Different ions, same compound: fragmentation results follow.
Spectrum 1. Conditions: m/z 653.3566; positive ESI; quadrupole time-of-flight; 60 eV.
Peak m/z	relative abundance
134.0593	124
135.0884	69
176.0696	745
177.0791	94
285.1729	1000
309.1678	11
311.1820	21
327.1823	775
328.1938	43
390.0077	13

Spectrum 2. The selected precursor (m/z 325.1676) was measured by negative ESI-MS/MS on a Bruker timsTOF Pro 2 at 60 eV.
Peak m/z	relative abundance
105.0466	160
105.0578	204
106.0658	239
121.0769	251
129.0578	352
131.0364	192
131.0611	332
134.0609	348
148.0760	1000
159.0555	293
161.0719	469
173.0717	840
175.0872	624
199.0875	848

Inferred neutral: 326.1747 from 653.3566 as [2M+H]+, 326.1749 from 325.1676 as [M-H]-
{"formula": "C18H22N4O2", "fragments": "from the [M-H]- precursor, 199.0875 C12H11N2O-; 175.0872 C10H11N2O-; 173.0717 C10H9N2O-; 161.0719 C9H9N2O-; 148.0760 C9H10NO-", "smiles": "c1nn(C)cc1C1CCN(C(=O)c2ccc(C)c(NC(C)=O)c2)C1", "name": "N-{2-methyl-5-[3-(1-methyl-1H-pyrazol-4-yl)pyrrolidine-1-carbonyl]phenyl}acetamide"}
